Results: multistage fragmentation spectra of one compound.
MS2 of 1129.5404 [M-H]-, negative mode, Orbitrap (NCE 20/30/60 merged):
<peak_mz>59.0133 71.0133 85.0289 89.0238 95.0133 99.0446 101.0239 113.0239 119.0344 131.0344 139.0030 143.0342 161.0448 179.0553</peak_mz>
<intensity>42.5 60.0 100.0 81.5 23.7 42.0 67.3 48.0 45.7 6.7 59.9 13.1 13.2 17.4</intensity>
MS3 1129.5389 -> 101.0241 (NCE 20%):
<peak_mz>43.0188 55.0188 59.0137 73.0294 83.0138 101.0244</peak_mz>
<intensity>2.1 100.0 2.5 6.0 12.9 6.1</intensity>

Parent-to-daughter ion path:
C55H85O24- -(C51H80O21)-> C4H5O3-
Formula	C55H86O24
Np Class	Terpenoids > Triterpenoids
Smiles	CC=C(C)C(=O)OC1C(O)C2(COC(C)=O)C(O)CC3(C)C(=CCC4C5(C)CCC(OC6OC(C(=O)O)C(OC7OC(CO)C(O)C(O)C7O)C(O)C6OC6OC(CO)C(O)C(O)C6O)C(C)(CO)C5CCC43C)C2CC1(C)C
Main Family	Sapindaceae
